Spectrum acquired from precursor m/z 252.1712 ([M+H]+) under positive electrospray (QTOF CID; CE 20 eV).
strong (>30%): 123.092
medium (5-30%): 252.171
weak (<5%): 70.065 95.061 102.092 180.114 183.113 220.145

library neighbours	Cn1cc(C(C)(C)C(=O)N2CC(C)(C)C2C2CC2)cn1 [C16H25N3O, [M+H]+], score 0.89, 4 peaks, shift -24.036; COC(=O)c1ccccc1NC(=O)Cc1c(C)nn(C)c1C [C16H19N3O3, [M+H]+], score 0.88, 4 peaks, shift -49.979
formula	C13H21N3O2
precursor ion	C13H22N3O2+
smiles	COCC1CCN1C(=O)C(C)(C)c1cnn(C)c1
